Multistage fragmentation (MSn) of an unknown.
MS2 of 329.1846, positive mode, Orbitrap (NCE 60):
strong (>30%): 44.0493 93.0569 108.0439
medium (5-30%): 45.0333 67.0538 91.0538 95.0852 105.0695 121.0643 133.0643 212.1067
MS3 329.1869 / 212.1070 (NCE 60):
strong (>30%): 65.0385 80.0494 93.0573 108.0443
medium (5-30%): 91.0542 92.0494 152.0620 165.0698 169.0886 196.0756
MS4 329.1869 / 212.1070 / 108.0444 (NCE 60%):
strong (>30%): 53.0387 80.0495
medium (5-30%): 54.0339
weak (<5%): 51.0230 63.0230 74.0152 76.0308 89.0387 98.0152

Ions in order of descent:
C19H25N2O3+, minus C5H11NO2 gives C14H14NO+, minus C8H8 gives C6H6NO+
{"adduct": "[M+H]+", "formula": "C19H24N2O3", "smiles": "COCCc1ccc(Oc2ccc(NC(=O)CC(C)N)cc2)cc1"}
